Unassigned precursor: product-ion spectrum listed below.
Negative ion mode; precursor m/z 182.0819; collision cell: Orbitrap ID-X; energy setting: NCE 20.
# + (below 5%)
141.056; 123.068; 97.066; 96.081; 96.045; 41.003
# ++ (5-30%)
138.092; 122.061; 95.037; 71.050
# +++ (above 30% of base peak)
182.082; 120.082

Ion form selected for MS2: [M-H]-. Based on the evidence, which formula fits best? C9H13NO3. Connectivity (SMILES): Cc1noc(C)c1C(C)CC(=O)O.
